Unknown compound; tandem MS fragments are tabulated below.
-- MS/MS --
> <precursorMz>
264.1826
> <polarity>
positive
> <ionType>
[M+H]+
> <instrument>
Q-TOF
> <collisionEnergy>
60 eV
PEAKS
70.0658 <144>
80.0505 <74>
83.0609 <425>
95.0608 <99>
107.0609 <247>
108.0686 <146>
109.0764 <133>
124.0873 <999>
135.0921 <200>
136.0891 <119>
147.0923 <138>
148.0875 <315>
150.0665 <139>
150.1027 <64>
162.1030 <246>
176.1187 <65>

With [M+H]+ as the ion type, we get M = 264.1826 - 1.0073 = 263.1753.
The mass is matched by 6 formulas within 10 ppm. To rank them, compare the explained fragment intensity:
C13H21N5O +2.7 ppm, 92%
C10H22FN5O2 -1.6 ppm, 16%
C11H26N3O2P -3.6 ppm, 15%
With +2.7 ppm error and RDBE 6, C13H21N5O fits the fragments better than the alternatives.
Main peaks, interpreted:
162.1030 C9H12N3+, loss of C4H10N2O
148.0875 C8H10N3+, loss of C5H12N2O
147.0923 C9H11N2+, loss of C4H11N3O
135.0921 C8H11N2+, loss of C5H11N3O
124.0873 C6H10N3+, loss of C7H12N2O
108.0686 C6H8N2+, loss of C7H14N3O
107.0609 C6H7N2+, loss of C7H15N3O
83.0609 C4H7N2+, loss of C9H15N3O
70.0658 C4H8N+, loss of C9H14N4O; pyrrolinium (proline/pyrrolidine immonium)
Substructure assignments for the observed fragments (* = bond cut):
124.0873 *Nc1cc(C)nc(C)n1
108.0686 *c1cc(C)nc(C)n1
107.0609 *c1cc(C)nc(C)n1
83.0609 *NC1CCN(*)C1
Record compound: 3-[(2,6-dimethylpyrimidin-4-yl)amino]-N-ethylpyrrolidine-1-carboxamide [C13H21N5O] CCNC(=O)N1CCC(Nc2cc(C)nc(C)n2)C1
